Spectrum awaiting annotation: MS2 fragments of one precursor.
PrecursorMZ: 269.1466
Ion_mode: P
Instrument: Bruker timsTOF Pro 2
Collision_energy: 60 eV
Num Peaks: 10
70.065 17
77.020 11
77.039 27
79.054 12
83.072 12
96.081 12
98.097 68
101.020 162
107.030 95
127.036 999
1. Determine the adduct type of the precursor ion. [M+H]+
2. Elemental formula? C14H18F2N2O
3. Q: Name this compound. 2-(3,4-difluorophenyl)-N-[(piperidin-3-yl)methyl]acetamide
4. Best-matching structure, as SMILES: c1(CC(=O)NCC2CCCNC2)ccc(F)c(F)c1
